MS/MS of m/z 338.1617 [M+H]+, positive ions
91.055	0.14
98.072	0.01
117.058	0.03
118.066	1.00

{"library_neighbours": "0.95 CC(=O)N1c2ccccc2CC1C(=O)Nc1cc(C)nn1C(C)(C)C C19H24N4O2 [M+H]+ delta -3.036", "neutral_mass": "337.1539", "candidate_formulas": "C9H21FN9O2P (+1.3 ppm), C18H19N5O2 (+1.6 ppm), C10H23F4N5OS (-4.5 ppm), C13H19F4N5O (+5.5 ppm), C15H23N5O2S (-8.4 ppm); 38 CHNOPSFCl formulas within 10 ppm", "formula": "C18H19N5O2", "precursor_ion": "C18H20N5O2+", "name": "(2S)-1-acetyl-N-[1-(2-cyanoethyl)-5-methyl-1H-pyrazol-3-yl]-2,3-dihydro-1H-indole-2-carboxamide", "smiles": "CC(=O)N1c2ccccc2CC1C(=O)Nc1cc(C)n(CCC#N)n1", "instrument": "Bruker timsTOF Pro 2", "collision_energy": "60 eV", "ccs": "184.5"}
